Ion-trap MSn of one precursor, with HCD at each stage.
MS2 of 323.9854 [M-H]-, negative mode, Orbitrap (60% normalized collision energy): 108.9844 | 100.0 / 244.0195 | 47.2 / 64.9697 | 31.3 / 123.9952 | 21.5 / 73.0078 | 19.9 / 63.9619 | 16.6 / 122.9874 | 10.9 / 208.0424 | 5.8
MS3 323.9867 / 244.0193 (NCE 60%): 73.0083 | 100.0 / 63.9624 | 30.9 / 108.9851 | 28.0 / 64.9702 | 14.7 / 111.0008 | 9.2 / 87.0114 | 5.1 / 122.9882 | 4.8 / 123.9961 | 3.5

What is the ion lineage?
C11H12Cl2NO4S-, minus CHClO2 gives C10H11ClNO2S-
Deduce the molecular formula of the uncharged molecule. C11H13Cl2NO4S. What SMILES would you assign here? O=S(=O)(NCC(C)C)c1cc(C(=O)O)c(Cl)cc1Cl.
